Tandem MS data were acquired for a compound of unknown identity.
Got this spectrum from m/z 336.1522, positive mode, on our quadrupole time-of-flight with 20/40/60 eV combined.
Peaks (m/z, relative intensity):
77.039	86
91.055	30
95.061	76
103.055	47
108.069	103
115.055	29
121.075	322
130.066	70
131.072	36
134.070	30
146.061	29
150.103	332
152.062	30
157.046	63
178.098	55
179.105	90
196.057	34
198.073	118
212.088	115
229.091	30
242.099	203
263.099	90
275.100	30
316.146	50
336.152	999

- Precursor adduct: [M+H]+
- What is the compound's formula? C17H19F2N3O2
- Enter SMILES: N1(Cc2ccc(C)nn2)CCOC(c2cccc(OC(F)F)c2)C1
